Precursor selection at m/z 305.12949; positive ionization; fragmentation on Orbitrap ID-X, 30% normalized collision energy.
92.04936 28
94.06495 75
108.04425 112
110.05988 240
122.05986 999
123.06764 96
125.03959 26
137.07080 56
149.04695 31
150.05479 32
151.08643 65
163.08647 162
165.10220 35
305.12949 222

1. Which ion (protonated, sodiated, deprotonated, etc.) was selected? [M+H]+
2. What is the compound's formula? C16H17FN2O3
3. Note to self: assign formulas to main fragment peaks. 163.08647 C9H11N2O+, 151.08643 C8H11N2O+, 137.07080 C7H9N2O+, 123.06764 C7H9NO+, 122.05986 C7H8NO+, 110.05988 C6H8NO+, 108.04425 C6H6NO+, 94.06495 C6H8N+
4. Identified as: 2-(4-FLUOROPHENOXY)-N-[(2-METHOXYPYRIDIN-3-YL)METHYL]-N-METHYLACETAMIDE
5. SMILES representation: O=C(COc1ccc(F)cc1)N(C)Cc1cccnc1OC
